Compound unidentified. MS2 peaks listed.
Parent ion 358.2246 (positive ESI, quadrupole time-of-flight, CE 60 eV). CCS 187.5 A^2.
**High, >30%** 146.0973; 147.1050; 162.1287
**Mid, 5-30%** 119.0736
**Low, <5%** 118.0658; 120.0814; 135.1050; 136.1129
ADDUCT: [M+H]+
NEUTRAL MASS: 357.2165
PRECURSOR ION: C19H28N5O2+
FRAGMENTS: 162.1287 C11H16N+; 147.1050 C10H13N+; 146.0973 C10H12N+; 120.0814 C8H10N+; 119.0736 C8H9N+
FORMULA: C19H27N5O2
RDBE: 9
GROUPS: tertiary amine; aniline nitrogen; pyridine; pyrrolidine
SMILES: c1(C(C)C)ccc(CN2CC3COCC3(c3nnc(N)o3)C2)c(CC)n1
